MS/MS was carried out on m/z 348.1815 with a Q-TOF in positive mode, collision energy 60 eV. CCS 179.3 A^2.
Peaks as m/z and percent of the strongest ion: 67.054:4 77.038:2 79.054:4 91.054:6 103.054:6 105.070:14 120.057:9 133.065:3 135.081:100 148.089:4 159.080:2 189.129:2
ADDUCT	[M+H]+
FORMULA	C19H25NO5
GROUPS	carboxylic acid, amide, methoxy, benzene ring, morpholine
SMILES	Cc1ccc(C2(C(=O)N3CCOC(C(=O)O)C3)CCCC2)cc1OC
